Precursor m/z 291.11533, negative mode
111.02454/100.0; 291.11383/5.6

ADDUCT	[M-H]-
FORMULA	C15H17FN2O3
CLASS	Benzenoids > Benzene and substituted derivatives > Benzoic acids and derivatives
SMILES	OC(=O)c1ccc(F)c(OCCCc2c(C)n[nH]c2C)c1
NAME	Acoramidis
INSTRUMENT	Orbitrap ID-X
COLLISION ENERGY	NCE 30
